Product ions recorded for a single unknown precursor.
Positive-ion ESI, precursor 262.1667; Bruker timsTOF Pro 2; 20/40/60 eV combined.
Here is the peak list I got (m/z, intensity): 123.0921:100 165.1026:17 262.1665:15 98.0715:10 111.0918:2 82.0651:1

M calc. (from [M+H]+): 262.1667 - 1.0073 = 261.1594 Da
Note: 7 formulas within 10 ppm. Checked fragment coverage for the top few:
C13H19N5O +1.8 ppm, 100%
C10H20FN5O2 -2.6 ppm, 87%
C11H24N3O2P -4.6 ppm, 87%
C12H24ClN3O -5.2 ppm, 11%
C13H19N5O was retained as the molecular formula: +1.8 ppm, RDBE 7, best fragment agreement.
Fragment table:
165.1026 C9H13N2O+, loss of C4H7N3
123.0921 C7H11N2+, loss of C6H9N3O
98.0715 C4H8N3+, loss of C9H12N2O
The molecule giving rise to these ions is Cc1nn(C)c(C)c1CCC(=O)Nc1ccn(C)n1 (C13H19N5O).
